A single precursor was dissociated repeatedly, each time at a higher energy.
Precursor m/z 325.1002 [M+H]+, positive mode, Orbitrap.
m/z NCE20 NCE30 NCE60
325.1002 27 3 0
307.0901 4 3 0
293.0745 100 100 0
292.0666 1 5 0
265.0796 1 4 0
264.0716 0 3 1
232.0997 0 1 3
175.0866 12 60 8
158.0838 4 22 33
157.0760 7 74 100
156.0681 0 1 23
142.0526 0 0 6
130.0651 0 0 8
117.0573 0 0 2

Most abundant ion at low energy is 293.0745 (C17H13N2OS+); at high energy it is 157.0760 (C10H9N2+).
1. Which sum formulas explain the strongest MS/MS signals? 293.0745 C17H13N2OS+, 158.0838 C10H10N2+, 157.0760 C10H9N2+, 156.0681 C10H8N2+
2. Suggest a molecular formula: C18H16N2O2S
3. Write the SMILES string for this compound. COC(=O)c1ccccc1SCc1nc2ccccc2nc1C
